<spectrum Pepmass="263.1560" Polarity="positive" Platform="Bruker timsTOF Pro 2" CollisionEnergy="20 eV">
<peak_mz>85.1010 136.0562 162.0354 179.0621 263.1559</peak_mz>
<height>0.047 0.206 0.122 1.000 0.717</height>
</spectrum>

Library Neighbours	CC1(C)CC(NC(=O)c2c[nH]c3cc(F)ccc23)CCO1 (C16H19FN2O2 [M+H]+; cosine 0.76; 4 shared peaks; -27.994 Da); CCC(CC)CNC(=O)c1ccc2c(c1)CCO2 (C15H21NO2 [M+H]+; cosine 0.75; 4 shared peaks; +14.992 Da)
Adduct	[M+H]+
Neutral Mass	262.1481
Candidate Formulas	C15H19FN2O (+2.2 ppm), C13H24FO2P (-4.1 ppm), C14H24ClFO (-4.8 ppm), C10H19F5N2 (+7.2 ppm), C8H16F2N8 (+8.1 ppm); 10 CHNOPSFCl formulas within 10 ppm
Formula	C15H19FN2O
Fragments	179.0621 C9H8FN2O+, 162.0354 C9H5FNO+, 136.0562 C8H7FN+, 85.1010 C6H13+
Groups	amide; benzene ring; indole; aryl fluoride
Smiles	c1[nH]c2cc(F)ccc2c1C(=O)NC(C)C(C)(C)C
